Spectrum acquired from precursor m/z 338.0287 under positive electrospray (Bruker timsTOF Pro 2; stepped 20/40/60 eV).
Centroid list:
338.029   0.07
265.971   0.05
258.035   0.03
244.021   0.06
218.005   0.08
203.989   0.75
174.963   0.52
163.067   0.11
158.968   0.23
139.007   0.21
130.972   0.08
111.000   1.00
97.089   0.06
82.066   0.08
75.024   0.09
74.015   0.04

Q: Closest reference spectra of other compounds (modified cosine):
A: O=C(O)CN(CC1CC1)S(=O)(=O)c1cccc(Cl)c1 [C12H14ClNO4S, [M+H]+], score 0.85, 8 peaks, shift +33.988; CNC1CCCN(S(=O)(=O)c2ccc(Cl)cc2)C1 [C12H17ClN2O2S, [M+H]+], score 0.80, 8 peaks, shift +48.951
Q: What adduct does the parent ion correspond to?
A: [M+H]+
Q: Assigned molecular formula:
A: C12H16ClNO4S2
Q: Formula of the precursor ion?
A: C12H17ClNO4S2+
Q: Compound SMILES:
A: CC1(C)CS(=O)(=O)CCN1S(=O)(=O)c1ccccc1Cl
